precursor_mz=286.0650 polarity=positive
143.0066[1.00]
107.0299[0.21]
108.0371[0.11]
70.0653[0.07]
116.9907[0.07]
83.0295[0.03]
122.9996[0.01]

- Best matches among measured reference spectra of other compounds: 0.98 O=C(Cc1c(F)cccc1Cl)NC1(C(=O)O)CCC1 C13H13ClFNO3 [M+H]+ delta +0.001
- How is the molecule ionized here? [M+H]+
- Suggest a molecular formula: C13H13ClFNO3
- Fragment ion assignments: 143.0066 C7H5ClF+; 108.0371 C7H5F+; 107.0299 C7H4F+; 70.0653 C4H8N+
- Detected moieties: carboxylic acid; amide; benzene ring; pyrrolidine; aryl fluoride; aryl chloride
- Report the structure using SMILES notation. O=C(O)C1CCCN1C(=O)Cc1c(F)cccc1Cl
- Instrument: Bruker timsTOF Pro 2
- CE: 60 eV
- Collision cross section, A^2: 156.1
